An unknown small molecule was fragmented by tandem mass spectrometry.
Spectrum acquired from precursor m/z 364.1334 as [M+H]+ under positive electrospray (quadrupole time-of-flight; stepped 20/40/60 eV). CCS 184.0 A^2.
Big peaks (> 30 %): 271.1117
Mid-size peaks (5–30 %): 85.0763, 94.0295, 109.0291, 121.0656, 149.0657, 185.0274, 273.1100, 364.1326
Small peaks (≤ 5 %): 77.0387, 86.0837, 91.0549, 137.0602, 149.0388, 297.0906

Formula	C17H21N3O4S
Smiles	CCOc1ccc(S(=O)(=O)N2CCN(C(=O)c3ccc[nH]3)CC2)cc1
